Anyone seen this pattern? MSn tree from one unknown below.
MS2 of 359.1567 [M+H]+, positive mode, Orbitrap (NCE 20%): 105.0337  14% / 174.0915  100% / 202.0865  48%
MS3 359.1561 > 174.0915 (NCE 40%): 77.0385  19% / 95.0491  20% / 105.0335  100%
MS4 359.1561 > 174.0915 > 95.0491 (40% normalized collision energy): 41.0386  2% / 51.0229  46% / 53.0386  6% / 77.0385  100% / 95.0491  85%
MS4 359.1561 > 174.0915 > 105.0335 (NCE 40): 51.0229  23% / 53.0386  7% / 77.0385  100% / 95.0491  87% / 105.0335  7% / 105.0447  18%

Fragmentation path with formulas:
C20H21F2N2O2+ -(C9H9F2NO)-> C11H12NO+ -(C5H5N)-> C6H7O+
C20H21F2N2O2+ -(C9H9F2NO)-> C11H12NO+ -(C4H7N)-> C7H5O+
1. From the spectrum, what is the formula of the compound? C20H20F2N2O2
2. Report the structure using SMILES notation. c1cccc(C(=O)N2CCCC2C(=O)NCCc2c(F)cccc2F)c1
